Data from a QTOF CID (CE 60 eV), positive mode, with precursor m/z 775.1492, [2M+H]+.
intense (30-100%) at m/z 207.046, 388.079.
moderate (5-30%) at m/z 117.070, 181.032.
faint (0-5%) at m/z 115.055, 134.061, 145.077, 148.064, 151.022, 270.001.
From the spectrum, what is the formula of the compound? C18H17N3O3S2. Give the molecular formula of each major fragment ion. 117.070 C9H9+. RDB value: 12. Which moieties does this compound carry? methoxy, sulfonamide, benzene ring. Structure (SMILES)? C1Cc2ccc(S(=O)(=O)Nc3nnc(-c4ccc(OC)cc4)s3)cc2C1.
